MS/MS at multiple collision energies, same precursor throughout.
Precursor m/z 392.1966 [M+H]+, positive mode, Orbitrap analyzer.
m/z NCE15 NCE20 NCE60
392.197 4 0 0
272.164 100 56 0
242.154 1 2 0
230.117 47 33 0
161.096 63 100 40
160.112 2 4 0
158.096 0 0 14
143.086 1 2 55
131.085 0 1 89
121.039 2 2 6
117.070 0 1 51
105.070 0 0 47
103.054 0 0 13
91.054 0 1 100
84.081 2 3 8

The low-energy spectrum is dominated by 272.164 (C17H22NO2+), the high-energy spectrum by 91.054 (C7H7+).
{"fragments": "272.164 C17H22NO2+; 230.117 C14H16NO2+; 161.096 C11H13O+; 158.096 C11H12N+; 143.086 C11H11+; 131.085 C10H11+; 117.070 C9H9+; 105.070 C8H9+", "formula": "C23H25N3O3", "smiles": "C1CN(C(=O)C2(c3ccccc3)CCOCC2)CCC1Oc1ncccc1C#N"}
